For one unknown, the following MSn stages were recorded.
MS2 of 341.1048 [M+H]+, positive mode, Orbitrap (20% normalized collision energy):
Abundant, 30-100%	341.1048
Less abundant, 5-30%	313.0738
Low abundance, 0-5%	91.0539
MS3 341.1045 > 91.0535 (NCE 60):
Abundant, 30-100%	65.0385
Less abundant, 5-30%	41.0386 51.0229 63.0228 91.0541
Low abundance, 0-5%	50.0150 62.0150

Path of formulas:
C19H18ClN2O2+ -(C12H11ClN2O2)-> C7H7+
Q: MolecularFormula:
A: C19H17ClN2O2
Q: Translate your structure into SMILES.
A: CCOC(=O)c1cnc2c(Cl)cccc2c1NCc1ccccc1
